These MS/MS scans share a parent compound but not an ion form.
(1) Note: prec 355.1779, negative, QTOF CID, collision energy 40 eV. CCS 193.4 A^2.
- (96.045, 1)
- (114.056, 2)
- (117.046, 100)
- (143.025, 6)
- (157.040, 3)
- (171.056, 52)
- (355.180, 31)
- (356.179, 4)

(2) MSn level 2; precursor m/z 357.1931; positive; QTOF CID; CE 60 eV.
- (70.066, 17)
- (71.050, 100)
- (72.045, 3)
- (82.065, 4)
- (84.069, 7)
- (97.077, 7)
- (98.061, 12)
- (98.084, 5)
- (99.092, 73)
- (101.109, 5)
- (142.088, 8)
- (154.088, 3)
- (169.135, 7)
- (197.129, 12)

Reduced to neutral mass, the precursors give 356.1852 from 355.1779 as [M-H]-, 356.1858 from 357.1931 as [M+H]+.
FORMULA: C19H24N4O3
FRAGMENTS: from the [M-H]- precursor, 171.056 C10H7N2O-, 143.025 C8H3N2O-, 117.046 C7H5N2-
SMILES: N#Cc1ccc(NC(=O)CCN2CCN(C(=O)C3CCCO3)CC2)cc1
